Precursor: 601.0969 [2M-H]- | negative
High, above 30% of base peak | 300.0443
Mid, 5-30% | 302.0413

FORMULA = C13H13ClFNO4
FRAGMENTS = 300.0443 C13H12ClFNO4-
INSTRUMENT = Bruker timsTOF Pro 2
COLLISION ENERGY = 20 eV
CCS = 235.9
